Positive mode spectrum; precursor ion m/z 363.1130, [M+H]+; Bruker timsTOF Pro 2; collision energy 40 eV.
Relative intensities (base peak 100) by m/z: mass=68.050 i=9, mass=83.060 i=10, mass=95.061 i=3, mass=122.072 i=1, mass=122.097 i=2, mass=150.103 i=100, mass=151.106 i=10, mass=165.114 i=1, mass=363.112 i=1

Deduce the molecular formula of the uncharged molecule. C16H18N4O4S. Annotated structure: O1Cc2ccc(S(=O)(=O)NC3CCCn4nc(CC)nc43)cc2C1=O.
